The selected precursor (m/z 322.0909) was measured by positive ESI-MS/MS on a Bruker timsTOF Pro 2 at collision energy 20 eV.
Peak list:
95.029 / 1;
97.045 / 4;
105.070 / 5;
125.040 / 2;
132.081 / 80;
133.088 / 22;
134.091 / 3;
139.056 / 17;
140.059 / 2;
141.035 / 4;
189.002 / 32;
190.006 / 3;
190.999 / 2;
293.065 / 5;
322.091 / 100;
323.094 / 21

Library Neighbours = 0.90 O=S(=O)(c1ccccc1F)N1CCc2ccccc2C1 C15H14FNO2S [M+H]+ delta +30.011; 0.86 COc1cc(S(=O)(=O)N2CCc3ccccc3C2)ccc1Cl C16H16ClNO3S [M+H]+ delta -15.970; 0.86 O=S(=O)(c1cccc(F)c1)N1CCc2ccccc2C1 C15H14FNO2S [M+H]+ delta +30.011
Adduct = [M+H]+
Candidate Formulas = C16H16FNO3S (+0.4 ppm), C9H16FN7OS2 (-1.7 ppm), C12H16FNO8 (-7.4 ppm), C8H21ClFN5OS2 (-7.4 ppm); 63 CHNOPSFCl formulas within 10 ppm
Formula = C16H16FNO3S
Fragments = 293.065 C15H14FO3S+; 189.002 C7H6FO3S+; 132.081 C9H10N+; 105.070 C8H9+; 97.045 C6H6F+
Groups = methoxy; sulfonamide; benzene ring; aryl fluoride
Smiles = COc1ccc(F)cc1S(=O)(=O)N1CCc2ccccc2C1
